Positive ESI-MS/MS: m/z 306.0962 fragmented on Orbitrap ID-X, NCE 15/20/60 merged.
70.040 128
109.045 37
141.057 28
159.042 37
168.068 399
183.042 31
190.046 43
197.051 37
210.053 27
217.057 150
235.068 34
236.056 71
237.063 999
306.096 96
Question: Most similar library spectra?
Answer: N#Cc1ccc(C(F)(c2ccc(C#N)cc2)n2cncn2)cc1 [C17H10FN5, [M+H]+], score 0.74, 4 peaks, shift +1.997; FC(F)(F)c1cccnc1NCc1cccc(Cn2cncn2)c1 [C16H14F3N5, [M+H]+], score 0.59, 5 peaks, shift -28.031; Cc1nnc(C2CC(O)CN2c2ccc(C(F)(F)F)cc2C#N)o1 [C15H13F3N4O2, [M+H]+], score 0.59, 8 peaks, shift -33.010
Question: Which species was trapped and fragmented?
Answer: [M+H]+
Question: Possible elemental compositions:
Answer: C9H16N5O5P (+0.1 ppm), C14H10F3N5 (+0.3 ppm), C10H15F4NO5 (+0.9 ppm), C11H19F4NS2 (-1.9 ppm), C8H20NO9P (+4.4 ppm); 21 CHNOPSFCl formulas within 5 ppm
Question: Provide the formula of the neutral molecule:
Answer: C14H10F3N5
Question: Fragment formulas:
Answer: 237.063 C12H8F3N2+; 236.056 C12H7F3N2+; 217.057 C12H7F2N2+; 190.046 C11H6F2N+; 70.040 C2H4N3+
Question: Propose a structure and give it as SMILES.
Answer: c1(C=Nn2cnnc2)cccn1-c1cccc(C(F)(F)F)c1
